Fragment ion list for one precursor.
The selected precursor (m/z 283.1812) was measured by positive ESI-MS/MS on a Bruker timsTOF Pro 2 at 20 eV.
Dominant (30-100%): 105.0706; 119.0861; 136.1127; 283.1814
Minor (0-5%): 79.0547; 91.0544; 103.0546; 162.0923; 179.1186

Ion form [M+H]+; neutral M computed as 283.1812 - 1.0073 = 282.1739.
Against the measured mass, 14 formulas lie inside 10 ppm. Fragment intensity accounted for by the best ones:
C15H23FN2O2 -1.5 ppm, 100%
C18H22N2O +2.5 ppm, 100%
C11H19FN8 +8.0 ppm, 98%
C15H26N2OS -9.4 ppm, 100%
Rather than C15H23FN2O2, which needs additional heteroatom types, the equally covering C18H22N2O is selected (+2.5 ppm, RDBE 9).
Candidate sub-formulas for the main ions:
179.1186 C10H15N2O+, loss of C8H8
136.1127 C9H14N+, loss of C9H9NO
119.0861 C9H11+, loss of C9H12N2O
105.0706 C8H9+, loss of C10H14N2O
Confirmed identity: 1-[2-(2-methylphenyl)ethyl]-3-[(4-methylphenyl)methyl]urea, C18H22N2O, c1cccc(C)c1CCNC(=O)NCc1ccc(C)cc1
